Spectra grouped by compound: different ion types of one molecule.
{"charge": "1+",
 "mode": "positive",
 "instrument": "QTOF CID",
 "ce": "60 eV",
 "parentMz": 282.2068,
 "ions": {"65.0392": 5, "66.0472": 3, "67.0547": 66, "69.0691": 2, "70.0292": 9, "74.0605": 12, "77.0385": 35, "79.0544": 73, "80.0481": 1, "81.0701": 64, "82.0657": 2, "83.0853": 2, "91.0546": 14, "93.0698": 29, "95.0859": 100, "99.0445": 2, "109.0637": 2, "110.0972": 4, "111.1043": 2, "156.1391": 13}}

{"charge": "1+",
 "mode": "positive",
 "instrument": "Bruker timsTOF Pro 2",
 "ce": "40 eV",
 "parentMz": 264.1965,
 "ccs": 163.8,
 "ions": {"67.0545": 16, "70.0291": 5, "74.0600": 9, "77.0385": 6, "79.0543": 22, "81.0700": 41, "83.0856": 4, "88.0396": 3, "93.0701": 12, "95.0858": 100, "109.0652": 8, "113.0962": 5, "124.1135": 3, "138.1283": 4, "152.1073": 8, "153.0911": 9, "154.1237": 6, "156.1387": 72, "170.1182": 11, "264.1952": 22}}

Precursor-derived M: 281.1995 from 282.2068 as [M+H]+; 281.1998 from 264.1965 as [M+H-H2O]+.
1. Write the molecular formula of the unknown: C16H27NO3
2. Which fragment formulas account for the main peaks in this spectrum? from the [M+H-H2O]+ precursor, 156.1387 C9H18NO+; 95.0858 C7H11+; 81.0700 C6H9+; 79.0543 C6H7+; 67.0545 C5H7+
3. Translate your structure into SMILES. O=C(CCC1(O)CCC1)N1CCOC2(CCCCC2)C1
4. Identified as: 3-(1-hydroxycyclobutyl)-1-{1-oxa-4-azaspiro[5.5]undecan-4-yl}propan-1-one
